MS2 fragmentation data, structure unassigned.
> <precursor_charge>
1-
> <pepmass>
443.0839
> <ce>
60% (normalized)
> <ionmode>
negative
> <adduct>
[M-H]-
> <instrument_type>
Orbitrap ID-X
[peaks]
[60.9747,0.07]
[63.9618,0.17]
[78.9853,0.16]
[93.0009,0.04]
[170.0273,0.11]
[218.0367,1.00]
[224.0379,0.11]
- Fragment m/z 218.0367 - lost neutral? C10H11NO3S
- Deduce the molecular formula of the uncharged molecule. C22H21ClN2O4S
- Double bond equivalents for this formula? 13
- Best-matching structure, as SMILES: CC(C(=O)Nc1cc(Cl)ccc1Oc1ccccc1)N(c1ccccc1)S(C)(=O)=O
